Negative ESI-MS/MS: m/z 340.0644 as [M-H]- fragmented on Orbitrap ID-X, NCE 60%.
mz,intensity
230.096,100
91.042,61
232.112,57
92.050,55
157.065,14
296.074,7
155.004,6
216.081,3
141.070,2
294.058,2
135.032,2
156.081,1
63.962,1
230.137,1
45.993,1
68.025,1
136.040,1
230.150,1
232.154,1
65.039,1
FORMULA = C18H15NO4S
NAME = 2-{[(4-methyl-1-naphthyl)sulfonyl]amino}benzoic acid
SMILES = c1ccc2c(S(=O)(=O)Nc3ccccc3C(=O)O)ccc(C)c2c1
